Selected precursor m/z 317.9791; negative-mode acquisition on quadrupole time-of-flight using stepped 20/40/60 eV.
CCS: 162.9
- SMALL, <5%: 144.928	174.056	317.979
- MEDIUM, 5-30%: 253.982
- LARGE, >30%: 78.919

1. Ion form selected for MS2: [M-H]-
2. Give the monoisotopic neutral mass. 318.9855
3. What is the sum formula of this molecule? C11H11BrFNO4
4. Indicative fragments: 78.919 = bromide
5. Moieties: carboxylic acid, amide, pyrrolidine, furan, aryl bromide
6. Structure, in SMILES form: O=C(c1occc1Br)N1CCC(CF)(C(=O)O)C1
